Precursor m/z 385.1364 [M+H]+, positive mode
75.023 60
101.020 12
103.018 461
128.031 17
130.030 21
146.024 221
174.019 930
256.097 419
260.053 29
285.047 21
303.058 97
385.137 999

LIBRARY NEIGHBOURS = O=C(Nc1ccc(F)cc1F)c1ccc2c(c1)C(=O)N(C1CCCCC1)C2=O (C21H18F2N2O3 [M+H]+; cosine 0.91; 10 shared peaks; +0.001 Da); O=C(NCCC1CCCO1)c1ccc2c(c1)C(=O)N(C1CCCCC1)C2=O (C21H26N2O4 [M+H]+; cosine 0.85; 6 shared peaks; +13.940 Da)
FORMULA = C21H18F2N2O3
FRAGMENTS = 256.097 C15H14NO3+; 174.019 C9H4NO3+; 103.018 C7H3O+
SMILES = O=C(Nc1cc(F)ccc1F)c1ccc2c(c1)C(=O)N(C1CCCCC1)C2=O
INSTRUMENT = Bruker timsTOF Pro 2
COLLISION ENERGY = 20/40/60 eV combined
CCS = 199.9
